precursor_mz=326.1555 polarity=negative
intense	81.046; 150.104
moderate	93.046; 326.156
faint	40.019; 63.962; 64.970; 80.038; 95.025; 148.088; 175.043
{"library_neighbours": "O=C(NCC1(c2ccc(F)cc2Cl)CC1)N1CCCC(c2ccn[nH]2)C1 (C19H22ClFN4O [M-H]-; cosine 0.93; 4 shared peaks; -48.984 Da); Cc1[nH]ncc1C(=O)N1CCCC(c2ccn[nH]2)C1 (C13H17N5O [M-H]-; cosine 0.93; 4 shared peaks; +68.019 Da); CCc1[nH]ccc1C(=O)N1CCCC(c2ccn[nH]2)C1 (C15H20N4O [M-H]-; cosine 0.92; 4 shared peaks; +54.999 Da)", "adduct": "[M-H]-", "formula": "C15H25N3O3S", "fragments": "150.104 C8H12N3-; 93.046 C5H5N2-; 81.046 C4H5N2-", "smiles": "O=S(=O)(CCC1CCCOC1)N1CCCC(c2ccn[nH]2)C1", "instrument": "Orbitrap ID-X, MSn scans merged into one pseudo-MS2", "collision_energy": "NCE 20/30/40/60 merged"}
